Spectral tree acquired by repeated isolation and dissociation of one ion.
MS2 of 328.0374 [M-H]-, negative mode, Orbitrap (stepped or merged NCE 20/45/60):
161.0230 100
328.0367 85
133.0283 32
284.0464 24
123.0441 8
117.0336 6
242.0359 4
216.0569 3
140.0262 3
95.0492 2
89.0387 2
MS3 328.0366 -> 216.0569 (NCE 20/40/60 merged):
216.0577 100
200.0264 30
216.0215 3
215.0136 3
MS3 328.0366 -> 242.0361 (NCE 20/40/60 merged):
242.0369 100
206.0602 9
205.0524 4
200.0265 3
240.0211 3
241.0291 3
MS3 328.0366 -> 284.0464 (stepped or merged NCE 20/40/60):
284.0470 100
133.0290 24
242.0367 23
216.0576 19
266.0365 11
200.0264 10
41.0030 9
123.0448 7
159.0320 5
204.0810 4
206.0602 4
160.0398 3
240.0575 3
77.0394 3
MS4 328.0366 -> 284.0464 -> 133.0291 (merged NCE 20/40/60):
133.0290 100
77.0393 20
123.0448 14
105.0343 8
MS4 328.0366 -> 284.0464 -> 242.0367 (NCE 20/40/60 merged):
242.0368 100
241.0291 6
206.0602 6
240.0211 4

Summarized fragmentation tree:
C17H11ClNO4- -(CO2)-> C16H11ClNO2- -(C8H6ClN)-> C8H5O2-
C17H11ClNO4- -(CO2)-> C16H11ClNO2- -(C2H2O)-> C14H9ClNO-
1. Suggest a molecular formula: C17H12ClNO4
2. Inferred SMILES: Cc1ccc(Cl)cc1NC(=O)c1cc2ccc(O)cc2oc1=O
3. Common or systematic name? N-(5-chloro-2-methylphenyl)-7-hydroxy-2-oxo-2H-chromene-3-carboxamide
